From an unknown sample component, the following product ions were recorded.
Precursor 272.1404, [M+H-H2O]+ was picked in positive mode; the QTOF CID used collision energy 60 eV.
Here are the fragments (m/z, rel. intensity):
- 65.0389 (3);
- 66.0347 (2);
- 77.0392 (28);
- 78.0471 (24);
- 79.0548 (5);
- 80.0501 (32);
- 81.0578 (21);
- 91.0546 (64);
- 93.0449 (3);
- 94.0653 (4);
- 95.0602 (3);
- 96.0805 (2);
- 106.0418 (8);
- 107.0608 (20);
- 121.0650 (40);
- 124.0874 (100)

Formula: C15H19N3O3
Smiles: Cn1cncc1C1CC1C(=O)NC1CC2CC2(C(=O)O)C1
